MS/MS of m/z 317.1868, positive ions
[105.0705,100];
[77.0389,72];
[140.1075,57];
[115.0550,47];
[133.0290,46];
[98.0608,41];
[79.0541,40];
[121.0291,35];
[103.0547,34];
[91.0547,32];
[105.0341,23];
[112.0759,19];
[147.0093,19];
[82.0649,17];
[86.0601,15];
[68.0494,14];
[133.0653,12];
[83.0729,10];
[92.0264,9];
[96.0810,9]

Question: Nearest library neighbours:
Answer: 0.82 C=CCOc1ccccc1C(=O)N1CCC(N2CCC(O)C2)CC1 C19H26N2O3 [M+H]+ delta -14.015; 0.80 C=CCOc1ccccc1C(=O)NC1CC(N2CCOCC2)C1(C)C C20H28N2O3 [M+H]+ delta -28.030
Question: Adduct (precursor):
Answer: [M+H]+
Question: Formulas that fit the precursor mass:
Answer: C18H24N2O3 (+2.6 ppm), C12H26F2N2O5 (-4.6 ppm), C13H24F4N2O2 (+6.7 ppm); 24 CHNOPSFCl formulas within 10 ppm
Question: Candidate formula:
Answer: C18H24N2O3
Question: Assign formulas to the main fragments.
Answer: 140.1075 C8H14NO+; 105.0705 C8H9+; 77.0389 C6H5+
Question: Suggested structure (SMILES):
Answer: O=C(NC1CC(N2CCOCC2)C1)c1ccccc1OCC=C
Question: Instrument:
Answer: Bruker timsTOF Pro 2
Question: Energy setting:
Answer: 60 eV
Question: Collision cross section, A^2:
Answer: 177.3
